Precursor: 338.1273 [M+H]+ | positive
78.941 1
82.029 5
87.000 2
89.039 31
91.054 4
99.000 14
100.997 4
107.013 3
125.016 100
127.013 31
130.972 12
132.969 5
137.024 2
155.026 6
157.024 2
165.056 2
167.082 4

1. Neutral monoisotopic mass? 337.1193
2. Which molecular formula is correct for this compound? C16H20ClN3O3
3. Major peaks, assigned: 167.082 C8H11N2O2+, 155.026 C8H8ClO+, 125.016 C7H6Cl+, 99.000 C5H4Cl+, 91.054 C7H7+, 89.039 C7H5+, 82.029 C4H4NO+
4. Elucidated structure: COc1cc(Cl)ccc1CNC(=O)NCc1cc(C(C)C)no1
5. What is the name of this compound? 1-[(4-chloro-2-methoxyphenyl)methyl]-3-{[3-(propan-2-yl)-1,2-oxazol-5-yl]methyl}urea
6. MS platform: Bruker timsTOF Pro 2
7. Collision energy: 60 eV
8. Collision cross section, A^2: 181.8
